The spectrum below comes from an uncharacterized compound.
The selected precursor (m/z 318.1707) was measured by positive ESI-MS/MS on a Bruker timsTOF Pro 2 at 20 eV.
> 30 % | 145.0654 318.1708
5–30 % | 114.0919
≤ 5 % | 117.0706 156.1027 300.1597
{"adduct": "[M+H]+", "formula": "C18H23NO4", "groups": "carboxylic acid; amide; benzene ring", "smiles": "O=C(O)CCN(CC1CCCO1)C(=O)c1ccc2c(c1)CCC2", "name": "3-[1-(2,3-dihydro-1H-inden-5-yl)-N-[(oxolan-2-yl)methyl]formamido]propanoic acid"}
